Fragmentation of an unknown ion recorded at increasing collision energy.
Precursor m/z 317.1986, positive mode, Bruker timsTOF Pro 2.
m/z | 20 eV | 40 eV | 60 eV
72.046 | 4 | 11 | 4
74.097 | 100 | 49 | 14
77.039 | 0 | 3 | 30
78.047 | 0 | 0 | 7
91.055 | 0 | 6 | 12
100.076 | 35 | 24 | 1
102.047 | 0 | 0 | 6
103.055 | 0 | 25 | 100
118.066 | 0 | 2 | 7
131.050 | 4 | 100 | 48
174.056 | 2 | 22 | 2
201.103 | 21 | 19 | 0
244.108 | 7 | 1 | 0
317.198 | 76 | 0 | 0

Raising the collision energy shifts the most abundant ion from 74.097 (C4H12N+) to 103.055 (C8H7+).
Q: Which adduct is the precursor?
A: [M+H]+
Q: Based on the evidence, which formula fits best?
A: C17H24N4O2
Q: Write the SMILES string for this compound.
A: CCc1noc(-c2ccc(CCNC(=O)N(CC)CC)cc2)n1
